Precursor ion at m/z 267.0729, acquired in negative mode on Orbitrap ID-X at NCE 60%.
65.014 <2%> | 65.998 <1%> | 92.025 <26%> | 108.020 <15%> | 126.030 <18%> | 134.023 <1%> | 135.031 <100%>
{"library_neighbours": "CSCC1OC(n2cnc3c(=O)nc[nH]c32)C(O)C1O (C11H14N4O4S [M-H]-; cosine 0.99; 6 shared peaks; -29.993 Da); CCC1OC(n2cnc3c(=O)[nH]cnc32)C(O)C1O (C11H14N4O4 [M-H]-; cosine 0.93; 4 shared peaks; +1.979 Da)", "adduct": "[M-H]-", "formula": "C10H12N4O5", "fragments": "135.031 C5H3N4O-", "rdbe": "7", "np_class": "Carbohydrates > Nucleosides > Purine nucleos(t)ides", "smiles": "O=c1nc[nH]c2c1ncn2C1OC(CO)C(O)C1O", "name": "inosine"}
